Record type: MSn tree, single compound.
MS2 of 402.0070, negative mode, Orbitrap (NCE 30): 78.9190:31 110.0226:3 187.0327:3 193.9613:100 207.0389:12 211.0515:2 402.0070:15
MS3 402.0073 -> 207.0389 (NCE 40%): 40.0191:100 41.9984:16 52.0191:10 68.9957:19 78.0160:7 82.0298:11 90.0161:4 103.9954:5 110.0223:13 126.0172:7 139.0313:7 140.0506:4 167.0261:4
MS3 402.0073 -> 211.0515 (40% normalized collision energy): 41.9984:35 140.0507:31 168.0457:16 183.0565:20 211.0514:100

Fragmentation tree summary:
C15H12BrF3N3O2- -(C8H6BrN)-> C7H6F3N2O2-
C15H12BrF3N3O2- -(C3H5BrF3N)-> C12H7N2O2-
{"adduct": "[M-H]-", "formula": "C15H13BrF3N3O2", "smiles": "O=C(NC1CCN(CC(F)(F)F)C1=O)c1[nH]c2ccccc2c1Br", "name": "3-bromo-N-[2-oxo-1-(2,2,2-trifluoroethyl)pyrrolidin-3-yl]-1H-indole-2-carboxamide"}
